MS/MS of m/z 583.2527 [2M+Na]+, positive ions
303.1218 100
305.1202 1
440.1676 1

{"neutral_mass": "280.1324", "formula": "C16H16N4O", "fragments": "303.1218 C16H16N4NaO+", "instrument": "Bruker timsTOF Pro 2", "collision_energy": "stepped 20/40/60 eV", "ccs": "228.3"}
